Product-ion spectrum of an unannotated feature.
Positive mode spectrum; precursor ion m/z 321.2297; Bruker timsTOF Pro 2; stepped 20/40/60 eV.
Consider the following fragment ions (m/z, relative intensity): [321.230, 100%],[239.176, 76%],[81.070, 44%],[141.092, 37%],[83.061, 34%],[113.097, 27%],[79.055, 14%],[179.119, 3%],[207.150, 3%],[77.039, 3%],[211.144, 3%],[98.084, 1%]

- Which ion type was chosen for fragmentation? [M+H]+
- What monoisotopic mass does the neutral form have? 320.2212
- Determine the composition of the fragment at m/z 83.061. C4H7N2+
- Identify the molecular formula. C17H28N4O2
- Identify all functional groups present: amide; methoxy; tertiary amine; piperazine; imidazole
- Give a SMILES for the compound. COCCC1(C(=O)N2CCN(C)C(c3nccn3C)C2)CCC1
